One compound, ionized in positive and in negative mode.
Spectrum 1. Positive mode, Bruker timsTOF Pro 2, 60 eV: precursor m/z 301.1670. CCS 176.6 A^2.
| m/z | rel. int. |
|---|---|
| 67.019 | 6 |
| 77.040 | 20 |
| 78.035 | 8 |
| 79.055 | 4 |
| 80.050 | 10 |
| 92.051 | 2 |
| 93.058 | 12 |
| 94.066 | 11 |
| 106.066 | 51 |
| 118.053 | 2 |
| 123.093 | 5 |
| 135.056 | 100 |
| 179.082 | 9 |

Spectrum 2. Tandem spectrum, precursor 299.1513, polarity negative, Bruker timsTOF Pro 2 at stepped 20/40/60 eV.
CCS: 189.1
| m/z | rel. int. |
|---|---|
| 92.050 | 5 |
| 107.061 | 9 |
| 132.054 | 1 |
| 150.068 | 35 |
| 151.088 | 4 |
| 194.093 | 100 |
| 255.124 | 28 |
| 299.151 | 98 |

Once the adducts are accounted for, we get 300.1597 from 301.1670 as [M+H]+, 300.1586 from 299.1513 as [M-H]-.
- Top-ranked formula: C16H20N4O2
- Fragmentation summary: from the [M+H]+ precursor, 135.056 C7H7N2O+, 106.066 C7H8N+, 94.066 C6H8N+, 93.058 C6H7N+, 77.040 C6H5+
- Translate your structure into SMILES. CC1Cc2c(C(=O)NCCc3cccnc3)n[nH]c2C(C)O1
